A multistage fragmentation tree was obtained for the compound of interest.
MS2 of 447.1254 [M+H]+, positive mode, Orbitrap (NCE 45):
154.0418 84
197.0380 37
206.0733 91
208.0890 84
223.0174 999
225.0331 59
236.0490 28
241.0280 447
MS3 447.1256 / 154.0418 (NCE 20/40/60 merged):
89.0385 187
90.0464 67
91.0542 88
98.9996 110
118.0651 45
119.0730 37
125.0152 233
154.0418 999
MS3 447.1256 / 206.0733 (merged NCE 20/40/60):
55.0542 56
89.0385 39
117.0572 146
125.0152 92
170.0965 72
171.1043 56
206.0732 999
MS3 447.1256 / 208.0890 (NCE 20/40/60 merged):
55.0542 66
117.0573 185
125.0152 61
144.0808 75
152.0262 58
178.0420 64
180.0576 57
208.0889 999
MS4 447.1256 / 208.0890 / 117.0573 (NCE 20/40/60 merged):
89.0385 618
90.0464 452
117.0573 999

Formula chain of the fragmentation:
C21H24ClN4O3S+, minus C13H15N3O3S gives C8H9ClN+
C21H24ClN4O3S+, minus C9H11N3O3S gives C12H13ClN+
C21H24ClN4O3S+, minus C9H9N3O3S gives C12H15ClN+, minus C4H8Cl gives C8H7N+
Question: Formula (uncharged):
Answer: C21H23ClN4O3S
Question: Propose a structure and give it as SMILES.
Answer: Cc1ccc(Cl)cc1N1CCC(CNC(=O)c2nc(S(C)(=O)=O)n3ccccc23)C1
